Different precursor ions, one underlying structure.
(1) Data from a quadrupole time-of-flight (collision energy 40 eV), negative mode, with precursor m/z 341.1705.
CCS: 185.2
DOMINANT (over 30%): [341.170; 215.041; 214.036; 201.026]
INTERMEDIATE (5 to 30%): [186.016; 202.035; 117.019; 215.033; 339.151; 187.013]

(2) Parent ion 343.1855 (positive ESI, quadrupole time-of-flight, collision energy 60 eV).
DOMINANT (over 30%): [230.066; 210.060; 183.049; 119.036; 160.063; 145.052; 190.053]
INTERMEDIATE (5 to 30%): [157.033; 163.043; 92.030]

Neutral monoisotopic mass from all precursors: 342.1778 from 341.1705 as [M-H]-; 342.1782 from 343.1855 as [M+H]+.
{"formula": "C15H21F3N6", "fragments": "from the [M+H]+ precursor, 230.066 C8H7F3N5+, 210.060 C8H6F2N5+, 183.049 C7H5F2N4+, 160.063 C7H6N5+, 119.036 C5H3N4+", "smiles": "CCC1CCCCN1CCNc1nc(C(F)(F)F)nc2[nH]cnc12"}
